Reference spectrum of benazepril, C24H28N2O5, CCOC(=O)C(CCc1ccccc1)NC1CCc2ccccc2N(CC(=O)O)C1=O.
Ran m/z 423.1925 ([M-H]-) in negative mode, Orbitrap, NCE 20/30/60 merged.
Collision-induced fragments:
91.055 24 C7H7-
116.050 20 C8H6N-
130.066 12 C9H8N-
144.081 9 C10H10N-
160.076 6 C10H10NO-
172.076 11 C11H10NO-
174.092 100 C11H12NO-
218.082 8 C12H12NO3-
229.098 6 C13H13N2O2-
231.077 16 C12H11N2O3-
333.161 7 C21H21N2O2-
423.192 63 C24H27N2O5-
